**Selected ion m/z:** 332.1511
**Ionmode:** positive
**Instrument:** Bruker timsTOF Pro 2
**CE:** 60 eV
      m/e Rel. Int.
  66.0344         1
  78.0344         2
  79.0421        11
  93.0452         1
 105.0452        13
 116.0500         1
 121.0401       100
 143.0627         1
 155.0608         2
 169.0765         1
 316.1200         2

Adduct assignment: [M+H]+
Neutral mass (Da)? 331.1433
Q: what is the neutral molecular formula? C19H17N5O
Which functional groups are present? benzene ring, pyridine, pyrazole
Inferred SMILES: CC(C)c1cc(-c2nc(-c3ccncc3)no2)nn1-c1ccccc1
